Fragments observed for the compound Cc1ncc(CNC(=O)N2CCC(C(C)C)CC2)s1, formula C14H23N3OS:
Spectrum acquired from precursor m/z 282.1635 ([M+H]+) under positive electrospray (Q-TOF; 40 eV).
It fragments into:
        mass    INTENSITY          Ion
     69.0706            2        C5H9+
    100.0222            4      C4H6NS+
    112.0221           10      C5H6NS+
    113.0299           11      C5H7NS+
    128.1441            6      C8H18N+
    154.1230            3     C9H16NO+
    155.0283          100    C6H7N2OS+
    157.0244            5
CCS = 174.2
